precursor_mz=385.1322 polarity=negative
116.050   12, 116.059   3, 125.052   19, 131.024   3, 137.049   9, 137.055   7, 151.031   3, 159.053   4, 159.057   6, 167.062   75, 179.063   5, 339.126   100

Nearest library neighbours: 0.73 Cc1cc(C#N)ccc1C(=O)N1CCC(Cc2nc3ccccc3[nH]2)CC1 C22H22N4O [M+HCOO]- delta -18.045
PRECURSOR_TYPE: [M+HCOO]-
Formula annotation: C18H17FN4O2
Can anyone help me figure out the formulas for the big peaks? 339.126 C18H16FN4O2-, 179.063 C9H8FN2O-, 167.062 C8H8FN2O-, 125.052 C6H6FN2-, 116.050 C8H6N-
Neutral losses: CH2O2 (formic acid from the adduct) to 339.126
Rings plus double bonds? 12
Enter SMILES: CC(=O)Nc1ccc(F)c(NCc2nnc(Cc3ccccc3)o2)c1
Give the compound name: N-(3-{[(5-benzyl-1,3,4-oxadiazol-2-yl)methyl]amino}-4-fluorophenyl)acetamide
MS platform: Bruker timsTOF Pro 2
CE: stepped 20/40/60 eV
CCS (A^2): 255.8
